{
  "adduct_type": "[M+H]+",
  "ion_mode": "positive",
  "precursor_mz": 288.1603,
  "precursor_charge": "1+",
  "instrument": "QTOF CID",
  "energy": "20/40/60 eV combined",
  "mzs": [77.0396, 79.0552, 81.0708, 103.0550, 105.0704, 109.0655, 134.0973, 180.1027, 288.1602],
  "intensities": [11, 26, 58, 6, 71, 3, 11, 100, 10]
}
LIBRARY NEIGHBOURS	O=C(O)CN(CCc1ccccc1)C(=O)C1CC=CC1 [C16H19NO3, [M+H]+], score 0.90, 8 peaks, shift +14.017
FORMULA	C17H21NO3
PRECURSOR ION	C17H22NO3+
RDBE	8
SMILES	C(C(=O)O)N(CCc1ccccc1)C(=O)C1CC=CCC1
